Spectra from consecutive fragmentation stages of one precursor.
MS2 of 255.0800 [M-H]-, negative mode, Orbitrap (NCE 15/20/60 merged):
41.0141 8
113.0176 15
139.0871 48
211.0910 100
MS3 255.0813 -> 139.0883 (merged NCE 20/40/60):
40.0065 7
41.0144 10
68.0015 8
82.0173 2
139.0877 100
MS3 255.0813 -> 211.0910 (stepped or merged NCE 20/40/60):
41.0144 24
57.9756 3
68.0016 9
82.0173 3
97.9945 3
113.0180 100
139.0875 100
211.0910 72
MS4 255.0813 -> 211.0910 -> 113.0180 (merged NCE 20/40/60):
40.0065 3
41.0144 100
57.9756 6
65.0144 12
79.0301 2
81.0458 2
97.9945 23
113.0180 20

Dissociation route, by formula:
C11H15N2O3S- -(CO2)-> C10H15N2OS- -(C6H10O)-> C4H5N2S-
formula	C11H16N2O3S
smiles	CC(C)(C)CC(=O)Nc1nc(CC(=O)O)cs1
